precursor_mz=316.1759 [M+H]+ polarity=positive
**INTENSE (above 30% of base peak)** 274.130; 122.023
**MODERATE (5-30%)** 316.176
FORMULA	C16H21N5O2
PRECURSOR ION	C16H22N5O2+
FRAGMENTS	274.130 C13H16N5O2+; 122.023 C6H4NO2+
NEUTRAL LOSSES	C3H6 (propene) to 274.130
SMILES	CC(C)n1cnnc1C1CCN(C(=O)c2cncc(O)c2)CC1
NAME	5-{4-[4-(propan-2-yl)-4H-1,2,4-triazol-3-yl]piperidine-1-carbonyl}pyridin-3-ol
INSTRUMENT	Orbitrap ID-X
COLLISION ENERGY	NCE 30%
